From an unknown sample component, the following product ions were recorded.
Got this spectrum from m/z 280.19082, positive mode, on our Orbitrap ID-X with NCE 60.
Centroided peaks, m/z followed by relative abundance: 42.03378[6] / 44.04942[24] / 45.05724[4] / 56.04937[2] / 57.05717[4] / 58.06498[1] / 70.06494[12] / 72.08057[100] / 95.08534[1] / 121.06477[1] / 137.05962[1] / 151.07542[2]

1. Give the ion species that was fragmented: [M+H]+
2. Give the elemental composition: C16H25NO3
3. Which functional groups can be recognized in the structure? ester, tertiary amine, benzene ring
4. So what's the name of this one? Moxisylyte
5. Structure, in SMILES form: CC(=O)Oc1cc(C(C)C)c(OCCN(C)C)cc1C
